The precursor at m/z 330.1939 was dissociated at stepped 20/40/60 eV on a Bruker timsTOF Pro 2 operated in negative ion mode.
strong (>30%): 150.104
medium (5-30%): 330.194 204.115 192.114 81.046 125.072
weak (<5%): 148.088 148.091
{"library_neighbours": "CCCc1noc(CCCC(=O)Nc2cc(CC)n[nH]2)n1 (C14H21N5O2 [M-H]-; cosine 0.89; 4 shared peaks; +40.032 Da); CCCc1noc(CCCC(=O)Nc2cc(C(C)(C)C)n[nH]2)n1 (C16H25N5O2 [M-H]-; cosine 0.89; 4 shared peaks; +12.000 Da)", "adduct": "[M-H]-", "neutral_mass": "331.2008", "candidate_formulas": "C9H27ClFN9O (+0.2 ppm), C17H25N5O2 (+1.1 ppm), C17H33NOS2 (+2.5 ppm), C11H27F2N5O4 (-5.8 ppm), C14H29N5O2S (-9.1 ppm); 17 CHNOPSFCl formulas within 10 ppm", "formula": "C17H25N5O2", "name": "4-(3-propyl-1,2,4-oxadiazol-5-yl)-1-[3-(1H-pyrazol-5-yl)piperidin-1-yl]butan-1-one", "smiles": "C1CCC(c2ccn[nH]2)CN1C(=O)CCCc1nc(CCC)no1"}
